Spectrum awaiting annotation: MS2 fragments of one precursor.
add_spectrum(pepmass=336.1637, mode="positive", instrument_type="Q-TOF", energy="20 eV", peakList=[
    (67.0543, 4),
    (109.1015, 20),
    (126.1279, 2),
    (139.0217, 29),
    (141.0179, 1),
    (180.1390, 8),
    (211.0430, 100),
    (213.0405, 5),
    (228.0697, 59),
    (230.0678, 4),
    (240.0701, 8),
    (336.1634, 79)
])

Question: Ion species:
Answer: [M+H]+
Question: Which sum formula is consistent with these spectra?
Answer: C18H25NO3S
Question: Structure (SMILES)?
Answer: Cc1ccc(S(=O)(=O)CCC(=O)NCCC2=CCCCC2)cc1
